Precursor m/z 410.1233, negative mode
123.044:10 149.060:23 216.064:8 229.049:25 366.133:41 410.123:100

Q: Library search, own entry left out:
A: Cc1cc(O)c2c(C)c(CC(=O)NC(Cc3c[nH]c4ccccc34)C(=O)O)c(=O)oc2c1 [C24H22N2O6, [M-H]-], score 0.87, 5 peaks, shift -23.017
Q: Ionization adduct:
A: [M-H]-
Q: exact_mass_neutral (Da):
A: 411.1318
Q: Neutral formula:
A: C22H21NO7
Q: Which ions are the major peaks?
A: 366.133 C21H20NO5-, 229.049 C13H9O4-, 149.060 C9H9O2-
Q: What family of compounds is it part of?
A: Organic acids and derivatives > Carboxylic acids and derivatives > Amino acids, peptides, and analogues
Q: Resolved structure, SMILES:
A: c1(=O)oc2cc(C)cc(O)c2c(C)c1CC(=O)NC(Cc1ccc(O)cc1)C(=O)O
Q: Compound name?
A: EiM07-29502
Q: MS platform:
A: Orbitrap ID-X
Q: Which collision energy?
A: NCE 20
